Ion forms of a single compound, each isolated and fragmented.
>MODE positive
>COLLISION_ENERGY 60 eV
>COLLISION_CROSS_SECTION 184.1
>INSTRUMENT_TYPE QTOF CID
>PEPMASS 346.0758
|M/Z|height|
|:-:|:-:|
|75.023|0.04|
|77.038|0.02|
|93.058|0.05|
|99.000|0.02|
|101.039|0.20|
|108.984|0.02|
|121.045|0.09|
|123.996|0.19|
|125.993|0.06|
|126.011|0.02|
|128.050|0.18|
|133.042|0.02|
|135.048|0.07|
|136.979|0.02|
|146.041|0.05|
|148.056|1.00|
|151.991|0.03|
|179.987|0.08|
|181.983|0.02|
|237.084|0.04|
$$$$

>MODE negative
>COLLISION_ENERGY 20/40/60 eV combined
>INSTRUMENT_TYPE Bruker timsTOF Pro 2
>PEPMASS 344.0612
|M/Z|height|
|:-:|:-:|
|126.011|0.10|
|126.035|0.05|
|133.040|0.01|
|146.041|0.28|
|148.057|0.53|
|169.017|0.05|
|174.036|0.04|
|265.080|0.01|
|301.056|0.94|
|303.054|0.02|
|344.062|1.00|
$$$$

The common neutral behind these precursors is 345.0685 from 346.0758 as [M+H]+; 345.0685 from 344.0612 as [M-H]-.
formula	C17H13ClFN3O2
fragments	from the [M+H]+ precursor, 179.987 C8H3ClNO2+; 148.056 C9H7FN+; 135.048 C8H6FN+; 128.050 C9H6N+; 101.039 C8H5+
smiles	NC(=O)c1cc(NC(=O)Cc2c[nH]c3cc(F)ccc23)ccc1Cl
